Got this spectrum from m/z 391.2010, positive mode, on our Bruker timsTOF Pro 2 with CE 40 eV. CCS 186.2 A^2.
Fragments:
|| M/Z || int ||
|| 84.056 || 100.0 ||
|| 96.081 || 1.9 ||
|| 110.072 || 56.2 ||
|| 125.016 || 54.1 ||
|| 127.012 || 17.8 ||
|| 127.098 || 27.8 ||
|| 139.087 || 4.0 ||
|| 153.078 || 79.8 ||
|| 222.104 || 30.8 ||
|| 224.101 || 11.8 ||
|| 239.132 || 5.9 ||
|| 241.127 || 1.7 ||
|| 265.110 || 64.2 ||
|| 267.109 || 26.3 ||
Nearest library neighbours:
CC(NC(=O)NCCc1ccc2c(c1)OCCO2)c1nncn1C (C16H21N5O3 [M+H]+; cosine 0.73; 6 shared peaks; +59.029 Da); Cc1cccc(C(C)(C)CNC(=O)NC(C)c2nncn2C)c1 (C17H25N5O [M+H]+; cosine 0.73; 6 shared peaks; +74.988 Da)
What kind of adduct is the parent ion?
[M+H]+
Candidate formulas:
C19H27ClN6O (+0.6 ppm), C16H28ClFN6O2 (-2.3 ppm), C13H28F2N4O7 (+2.9 ppm), C11H25F3N8O4 (-3.5 ppm), C11H28ClFN8O4 (+8.0 ppm); 84 CHNOPSFCl formulas within 10 ppm
Suggest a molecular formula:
C19H27ClN6O
Fragment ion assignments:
265.110 C14H18ClN2O+, 239.132 C13H20ClN2+, 222.104 C13H17ClN+, 153.078 C6H9N4O+, 127.098 C5H11N4+, 125.016 C7H6Cl+, 110.072 C5H8N3+, 84.056 C3H6N3+
Which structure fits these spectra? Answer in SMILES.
CC(NC(=O)NCC1CCN(Cc2ccccc2Cl)CC1)c1nncn1C
Name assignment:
1-({1-[(2-chlorophenyl)methyl]piperidin-4-yl}methyl)-3-[1-(4-methyl-4H-1,2,4-triazol-3-yl)ethyl]urea
